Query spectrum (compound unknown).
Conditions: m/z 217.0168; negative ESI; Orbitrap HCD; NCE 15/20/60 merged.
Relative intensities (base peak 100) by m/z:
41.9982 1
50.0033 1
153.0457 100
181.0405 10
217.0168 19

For [M-H]- the neutral molecule weighs 217.0168 + 1.0073 = 218.0241.
Searched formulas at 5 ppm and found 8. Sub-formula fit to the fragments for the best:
C9H3FN4O2 +0.3 ppm, 2%
C10H7N2O2P -2.0 ppm, 91%
C11H7ClN2O -2.8 ppm, 100%
C6H4F2N4O3 -4.9 ppm, 2%
The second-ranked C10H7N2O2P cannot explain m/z 181.0405, whereas C11H7ClN2O assigns it as C11H5N2O-.
Assigned: C11H7ClN2O; ppm error -2.8; rings + double bonds 9.
My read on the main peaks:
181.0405 C11H5N2O-, loss of hydrogen chloride (ClH)
153.0457 C10H5N2-, loss of CHClO
Compound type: Organoheterocyclic compounds > Indoles and derivatives > Indoles
Detected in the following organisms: Streptomyces anulatus
Final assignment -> Streptochlorin, C11H7ClN2O, Clc1ncoc1-c1c[nH]c2ccccc12
